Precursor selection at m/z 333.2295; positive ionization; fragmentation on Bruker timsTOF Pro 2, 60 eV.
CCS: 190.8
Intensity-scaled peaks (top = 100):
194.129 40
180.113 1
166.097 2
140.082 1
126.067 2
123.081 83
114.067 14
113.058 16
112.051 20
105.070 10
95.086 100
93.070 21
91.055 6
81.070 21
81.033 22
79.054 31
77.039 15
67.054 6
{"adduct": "[M+H]+", "neutral_mass": "332.2212", "precursor_ion": "C18H29N4O2+", "fragments": "194.129 C10H16N3O+; 123.081 C8H11O+; 95.086 C7H11+; 81.033 C5H5O+; 79.054 C6H7+", "formula": "C18H28N4O2", "rdbe": "7", "groups": "amide", "smiles": "Cn1c(CC2CCCCC2NC(=O)C=C2CCCCC2)n[nH]c1=O"}
